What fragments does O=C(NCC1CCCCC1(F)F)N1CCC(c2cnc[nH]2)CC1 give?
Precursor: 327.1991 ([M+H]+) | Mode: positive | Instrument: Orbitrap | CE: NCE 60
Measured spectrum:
m/z 135.0916 intensité 100
m/z 178.0977 intensité 68
m/z 108.0806 intensité 29
m/z 81.0445 intensité 27
m/z 118.0650 intensité 20
m/z 107.0602 intensité 16
m/z 95.0602 intensité 11
m/z 150.1025 intensité 10
m/z 152.1181 intensité 9
m/z 91.0540 intensité 7
m/z 120.0680 intensité 6
m/z 121.0758 intensité 6
m/z 93.0571 intensité 6
m/z 133.0759 intensité 5
m/z 80.0493 intensité 5
m/z 67.0540 intensité 4
m/z 69.0445 intensité 4
m/z 109.0647 intensité 4
m/z 105.0697 intensité 3
m/z 150.0661 intensité 3
